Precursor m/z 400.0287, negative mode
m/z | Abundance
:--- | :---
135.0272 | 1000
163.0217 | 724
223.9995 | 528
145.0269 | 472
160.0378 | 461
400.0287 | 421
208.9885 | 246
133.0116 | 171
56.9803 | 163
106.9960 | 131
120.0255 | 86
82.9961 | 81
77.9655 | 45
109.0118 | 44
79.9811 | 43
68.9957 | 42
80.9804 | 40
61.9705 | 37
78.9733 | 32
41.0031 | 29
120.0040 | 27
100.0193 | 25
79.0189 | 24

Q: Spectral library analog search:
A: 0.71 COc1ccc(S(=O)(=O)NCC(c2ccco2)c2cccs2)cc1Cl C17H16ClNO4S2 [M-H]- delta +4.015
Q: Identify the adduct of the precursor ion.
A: [M-H]-
Q: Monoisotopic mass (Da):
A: 401.0367
Q: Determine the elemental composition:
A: C17H14F3NO3S2
Q: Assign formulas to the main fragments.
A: 223.9995 C7H5F3NO2S-, 145.0269 C7H4F3-, 135.0272 C8H7S-
Q: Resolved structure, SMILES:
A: O=S(=O)(NCC(c1ccsc1)c1ccco1)c1cccc(C(F)(F)F)c1
Q: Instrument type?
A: Orbitrap ID-X, MSn scans merged into one pseudo-MS2
Q: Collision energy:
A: stepped or merged NCE 20/30/40/60
